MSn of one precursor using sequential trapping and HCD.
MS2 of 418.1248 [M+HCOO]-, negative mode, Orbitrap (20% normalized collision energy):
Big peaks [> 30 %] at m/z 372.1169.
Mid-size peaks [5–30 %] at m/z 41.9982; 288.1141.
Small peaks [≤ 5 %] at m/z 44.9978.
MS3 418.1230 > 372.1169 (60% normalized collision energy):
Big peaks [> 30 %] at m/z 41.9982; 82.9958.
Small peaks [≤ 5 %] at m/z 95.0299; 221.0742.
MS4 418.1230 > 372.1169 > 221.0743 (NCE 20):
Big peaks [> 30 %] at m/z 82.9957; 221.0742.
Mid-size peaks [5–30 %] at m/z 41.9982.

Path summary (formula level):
C20H21FN3O4S- -(CH2O2)-> C19H19FN3O2S- -(C8H6FNO)-> C11H13N2OS-
Question: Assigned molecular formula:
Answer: C19H20FN3O2S
Question: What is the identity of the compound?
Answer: N-[(3-FLUOROPHENYL)METHYL]-6-(THIOPHENE-2-AMIDO)-2-AZABICYCLO[2.2.1]HEPTANE-2-CARBOXAMIDE
Question: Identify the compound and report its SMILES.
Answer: O=C(NC1CC2CC1N(C(=O)NCc1cccc(F)c1)C2)c1cccs1
